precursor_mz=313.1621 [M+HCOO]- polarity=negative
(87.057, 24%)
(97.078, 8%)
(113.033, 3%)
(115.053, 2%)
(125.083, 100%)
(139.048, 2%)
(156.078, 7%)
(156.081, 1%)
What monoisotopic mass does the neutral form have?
268.1648
Formula:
C11H20N6O2
What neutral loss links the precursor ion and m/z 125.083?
C7H12N2O4
Structural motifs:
amide
Best-matching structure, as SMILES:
CC(NC(=O)C(C)n1nnnc1C(C)(C)C)C(N)=O
Compound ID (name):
2-(5-tert-butyl-1H-1,2,3,4-tetrazol-1-yl)-N-[(1S)-1-carbamoylethyl]propanamide
Which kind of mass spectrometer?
Bruker timsTOF Pro 2
Energy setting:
40 eV
